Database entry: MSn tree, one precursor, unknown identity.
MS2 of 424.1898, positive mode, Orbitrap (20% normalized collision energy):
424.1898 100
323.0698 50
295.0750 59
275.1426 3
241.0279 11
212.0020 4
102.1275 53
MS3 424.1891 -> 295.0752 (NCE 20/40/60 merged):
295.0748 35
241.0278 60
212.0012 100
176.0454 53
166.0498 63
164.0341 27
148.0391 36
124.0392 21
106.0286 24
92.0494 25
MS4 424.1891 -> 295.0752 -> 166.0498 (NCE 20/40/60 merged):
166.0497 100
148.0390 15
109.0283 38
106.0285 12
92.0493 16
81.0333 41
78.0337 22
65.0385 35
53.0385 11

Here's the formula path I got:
C20H30N3O5S+ -(C7H15NO)-> C13H15N2O4S+
Question: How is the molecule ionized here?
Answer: [M+H]+
Question: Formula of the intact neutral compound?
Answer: C20H29N3O5S
Question: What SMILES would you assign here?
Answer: CCCN(CCC)C(=O)C1CCN(S(=O)(=O)c2ccc3c(c2)NC(=O)CO3)CC1
Question: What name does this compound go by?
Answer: 1-[(3-oxo-3,4-dihydro-2H-1,4-benzoxazin-6-yl)sulfonyl]-N,N-dipropylpiperidine-4-carboxamide
